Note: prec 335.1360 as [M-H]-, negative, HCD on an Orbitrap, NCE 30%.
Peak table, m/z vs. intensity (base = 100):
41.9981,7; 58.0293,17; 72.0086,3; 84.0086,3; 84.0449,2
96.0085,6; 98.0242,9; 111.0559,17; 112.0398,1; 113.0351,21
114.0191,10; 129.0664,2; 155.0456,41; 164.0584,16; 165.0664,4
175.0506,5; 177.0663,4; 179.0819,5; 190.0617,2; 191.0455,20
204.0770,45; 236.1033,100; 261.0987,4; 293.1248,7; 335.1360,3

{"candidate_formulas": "C15H20N4O5 (-0.3 ppm), C13H22F2N4O2S (+0.4 ppm), C15H28O4S2 (+1.1 ppm), C10H21ClN8O3 (+2.3 ppm); 25 CHNOPSFCl formulas within 5 ppm", "formula": "C15H20N4O5", "fragments": "236.1033 C11H14N3O3-, 204.0770 C10H10N3O2-, 191.0455 C9H7N2O3-, 155.0456 C6H7N2O3-, 113.0351 C4H5N2O2-", "rdbe": "8", "smiles": "CNC(=O)c1ccc(OC)c(NC(=O)CNC(=O)CNC(C)=O)c1"}
